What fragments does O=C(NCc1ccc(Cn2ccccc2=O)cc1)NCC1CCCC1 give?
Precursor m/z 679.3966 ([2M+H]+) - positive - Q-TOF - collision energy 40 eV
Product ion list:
100.1127/3(C6H14N+) 120.0810/6(C8H10N+) 198.0912/12(C13H12NO+) 215.1178/15(C13H15N2O+) 241.0970/2(C14H13N2O2+) 245.1654/100(C15H21N2O+) 340.2020/18(C20H26N3O2+)
Ion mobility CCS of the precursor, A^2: 254.9
